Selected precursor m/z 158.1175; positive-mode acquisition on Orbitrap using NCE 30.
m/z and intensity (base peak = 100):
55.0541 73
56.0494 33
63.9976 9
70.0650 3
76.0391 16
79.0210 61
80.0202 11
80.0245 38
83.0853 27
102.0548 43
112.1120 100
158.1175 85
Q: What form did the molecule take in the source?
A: [M+H]+
Q: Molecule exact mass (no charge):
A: 157.1103
Q: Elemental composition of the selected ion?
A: C8H16NO2+
Q: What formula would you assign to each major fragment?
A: 112.1120 C7H14N+; 102.0548 C4H8NO2+; 83.0853 C6H11+; 76.0391 C2H6NO2+; 56.0494 C3H6N+; 55.0541 C4H7+
Q: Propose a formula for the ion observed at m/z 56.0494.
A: C3H6N+
Q: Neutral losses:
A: CH2O2 (formic acid (or H2O + CO)) to 112.1120; C2H5NO2 (glycine) to 83.0853
Q: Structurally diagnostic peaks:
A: 70.0650 = pyrrolinium (proline/pyrrolidine immonium)
Q: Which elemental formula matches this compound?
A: C8H15NO2
Q: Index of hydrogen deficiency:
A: 2
Q: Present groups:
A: carboxylic acid, tertiary amine, pyrrolidine
Q: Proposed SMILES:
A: CC1CCC(C)N1CC(=O)O
